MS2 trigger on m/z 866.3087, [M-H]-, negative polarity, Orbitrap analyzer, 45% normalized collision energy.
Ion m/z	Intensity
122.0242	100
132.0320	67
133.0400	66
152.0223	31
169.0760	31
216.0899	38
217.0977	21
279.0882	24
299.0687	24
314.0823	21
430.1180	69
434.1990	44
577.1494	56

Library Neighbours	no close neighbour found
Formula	C45H50ClN7O7S
Class	Piperazines
Groups	amide, tertiary amine, aniline nitrogen, nitro, sulfonamide, benzene ring, pyridine
Smiles	c1c(N2CCN(CC3=C(c4ccc(Cl)cc4)CC(C)(C)CC3)CC2)ccc(C(=O)NS(=O)(=O)c2ccc(NCC3CCOCC3)c([N+](=O)[O-])c2)c1Oc1cnc2[nH]ccc2c1
Name	Venetoclax
